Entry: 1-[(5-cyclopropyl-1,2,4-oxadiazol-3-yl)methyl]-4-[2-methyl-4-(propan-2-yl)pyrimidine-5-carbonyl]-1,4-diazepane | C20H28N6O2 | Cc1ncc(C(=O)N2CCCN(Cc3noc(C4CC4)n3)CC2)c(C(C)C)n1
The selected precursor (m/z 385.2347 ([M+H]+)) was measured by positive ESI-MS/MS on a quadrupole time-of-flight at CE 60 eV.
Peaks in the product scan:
strong (>30%): 135.092 [C8H11N2+] 145.077 [C9H9N2+] 163.087 [C9H11N2O+]
medium (5-30%): 77.040 94.066 [C6H8N+] 118.066 [C8H8N+] 133.077 [C8H9N2+] 161.072 [C9H9N2O+] 232.145 [C13H18N3O+]
weak (<5%): 67.055 [C5H7+] 80.050 [C5H6N+] 93.045 [C5H5N2+] 95.050 [C6H7O+] 104.050 [C7H6N+] 121.077 [C7H9N2+] 122.061 [C7H8NO+] 136.076 189.103 [C11H13N2O+] 202.098 [C11H12N3O+] 220.145 [C12H18N3O+]
CCS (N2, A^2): 195.1
